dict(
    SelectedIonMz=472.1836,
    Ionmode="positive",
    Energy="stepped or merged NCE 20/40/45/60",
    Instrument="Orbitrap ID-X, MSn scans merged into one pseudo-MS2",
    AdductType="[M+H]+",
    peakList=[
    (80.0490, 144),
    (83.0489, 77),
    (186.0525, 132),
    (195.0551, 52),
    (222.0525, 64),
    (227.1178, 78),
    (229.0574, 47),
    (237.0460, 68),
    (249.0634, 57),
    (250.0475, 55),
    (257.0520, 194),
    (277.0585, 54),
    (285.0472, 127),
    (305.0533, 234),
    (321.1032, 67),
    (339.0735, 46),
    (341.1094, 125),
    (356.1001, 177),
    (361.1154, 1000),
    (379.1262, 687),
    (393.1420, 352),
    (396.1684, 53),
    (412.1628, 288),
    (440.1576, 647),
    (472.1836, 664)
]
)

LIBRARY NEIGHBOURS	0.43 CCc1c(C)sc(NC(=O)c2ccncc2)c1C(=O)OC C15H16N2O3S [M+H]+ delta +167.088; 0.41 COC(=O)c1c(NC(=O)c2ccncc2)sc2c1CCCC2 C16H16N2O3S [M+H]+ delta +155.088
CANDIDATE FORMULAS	C25H24F3N3O3 (-1.4 ppm), C22H25N5O7 (+2.0 ppm), C16H32F3NO9S (+2.8 ppm), C19H29ClF3N3O5 (+3.3 ppm); 126 CHNOPSFCl formulas within 5 ppm
FORMULA	C25H24F3N3O3
CLASS	Phenylquinolines
SMILES	COC(=O)C1=C(N)N(c2cccc(C(F)(F)F)c2)C2=C(C(=O)CC(C)(C)C2)C1c1cccnc1
